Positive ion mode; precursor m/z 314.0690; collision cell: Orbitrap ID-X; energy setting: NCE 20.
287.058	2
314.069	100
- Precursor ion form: [M+H]+
- Formula: C16H12ClN3O2
- What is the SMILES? Nc1c(-c2ccc(Cl)cc2)cnn1-c1ccc(C(=O)O)cc1
- What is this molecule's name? 4-[5-amino-4-(4-chlorophenyl)-1H-pyrazol-1-yl]benzoic acid
